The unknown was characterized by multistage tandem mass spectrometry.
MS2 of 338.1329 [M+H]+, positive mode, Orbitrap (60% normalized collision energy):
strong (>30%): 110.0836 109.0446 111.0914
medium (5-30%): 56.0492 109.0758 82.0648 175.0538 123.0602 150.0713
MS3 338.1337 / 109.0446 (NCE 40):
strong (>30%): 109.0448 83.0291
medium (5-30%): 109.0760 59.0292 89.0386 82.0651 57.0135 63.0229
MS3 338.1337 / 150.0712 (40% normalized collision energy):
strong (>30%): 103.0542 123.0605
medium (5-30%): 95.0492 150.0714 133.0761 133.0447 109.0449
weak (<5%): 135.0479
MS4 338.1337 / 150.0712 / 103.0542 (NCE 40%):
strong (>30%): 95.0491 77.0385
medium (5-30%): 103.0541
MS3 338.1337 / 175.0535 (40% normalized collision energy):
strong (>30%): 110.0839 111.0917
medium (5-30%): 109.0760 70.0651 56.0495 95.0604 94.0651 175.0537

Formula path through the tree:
C16H21FN3O2S+, minus C9H15N3O2S gives C7H6F+
C16H21FN3O2S+, minus C7H12N2O2S gives C9H9FN+, minus CH2FN gives C8H7+
C16H21FN3O2S+, minus C10H10FN gives C6H11N2O2S+
- What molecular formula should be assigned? C16H20FN3O2S
- Please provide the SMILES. c1(C)nn(C)c(C)c1S(=O)(=O)N(Cc1ccccc1F)C1CC1
